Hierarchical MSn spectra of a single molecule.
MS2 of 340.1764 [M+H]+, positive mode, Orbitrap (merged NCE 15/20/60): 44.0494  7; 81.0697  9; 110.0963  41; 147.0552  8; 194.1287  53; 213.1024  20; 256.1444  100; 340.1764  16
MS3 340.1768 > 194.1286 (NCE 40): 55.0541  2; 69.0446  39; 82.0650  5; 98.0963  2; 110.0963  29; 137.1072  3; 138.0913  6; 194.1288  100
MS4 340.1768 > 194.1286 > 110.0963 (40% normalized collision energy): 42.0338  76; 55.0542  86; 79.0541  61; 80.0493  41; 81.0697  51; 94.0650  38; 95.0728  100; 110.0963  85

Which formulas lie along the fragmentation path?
C18H22N5O2+ -(C8H6N2O)-> C10H16N3O+ -(C3H4N2O)-> C7H12N+
Assigned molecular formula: C18H21N5O2. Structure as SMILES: Cc1noc(CN2CCC(Cn3cnc4ccccc4c3=O)CC2)n1.
